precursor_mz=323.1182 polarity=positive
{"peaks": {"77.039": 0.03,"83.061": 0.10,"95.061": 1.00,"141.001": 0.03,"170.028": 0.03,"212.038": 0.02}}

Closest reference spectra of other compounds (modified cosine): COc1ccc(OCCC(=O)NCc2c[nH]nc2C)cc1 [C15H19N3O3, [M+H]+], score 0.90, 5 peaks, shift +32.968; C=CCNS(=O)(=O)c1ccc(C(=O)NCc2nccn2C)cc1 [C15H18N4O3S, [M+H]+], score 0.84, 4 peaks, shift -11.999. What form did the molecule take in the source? [M+H]+. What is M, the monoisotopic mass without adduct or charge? 322.1100. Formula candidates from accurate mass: C22H14N2O (+1.0 ppm), C14H15F5N2O (+1.5 ppm), C14H18N4O3S (+3.0 ppm), C16H19ClN2O3 (+7.8 ppm), C10H22Cl2F2N4O (-9.2 ppm); 60 CHNOPSFCl formulas within 10 ppm. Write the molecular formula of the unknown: C14H18N4O3S. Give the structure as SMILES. O=C(CCNS(=O)(=O)c1ccccc1)NCc1cnn(C)c1. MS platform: Bruker timsTOF Pro 2. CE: 20/40/60 eV combined. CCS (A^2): 168.3.
